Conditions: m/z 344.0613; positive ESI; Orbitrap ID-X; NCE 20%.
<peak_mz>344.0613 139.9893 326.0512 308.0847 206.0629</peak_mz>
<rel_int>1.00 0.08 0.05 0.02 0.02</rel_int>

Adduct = [M+H]+
Neutral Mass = 343.0546
Candidate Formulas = C13H4F3N9 (-0.4 ppm), C17H14ClN3OS (-1.7 ppm), C10H10F5N5OS (+4.1 ppm), C17H11ClFN3O2 (+4.8 ppm); 50 CHNOPSFCl formulas within 5 ppm
Formula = C17H14ClN3OS
Fragments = 326.0512 C17H13ClN3S+; 139.9893 C6H3ClNO+
Groups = amide, benzene ring, pyridine, thiazole, aryl chloride
Smiles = Cc1ccc(-c2csc(NC(=O)c3cccnc3Cl)n2)c(C)c1
